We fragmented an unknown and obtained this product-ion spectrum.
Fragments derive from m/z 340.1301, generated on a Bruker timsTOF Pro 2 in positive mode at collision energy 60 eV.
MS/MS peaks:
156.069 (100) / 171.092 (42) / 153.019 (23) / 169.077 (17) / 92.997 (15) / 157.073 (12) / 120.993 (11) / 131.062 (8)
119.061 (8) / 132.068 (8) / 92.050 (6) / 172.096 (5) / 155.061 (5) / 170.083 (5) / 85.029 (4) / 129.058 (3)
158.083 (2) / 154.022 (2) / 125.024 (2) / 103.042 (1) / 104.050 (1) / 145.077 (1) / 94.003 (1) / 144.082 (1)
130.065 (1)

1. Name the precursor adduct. [M+H]+
2. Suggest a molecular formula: C18H17N3O4
3. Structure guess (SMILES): COC(=O)c1coc(C(=O)N2CCCC2c2nc3ccccc3[nH]2)c1
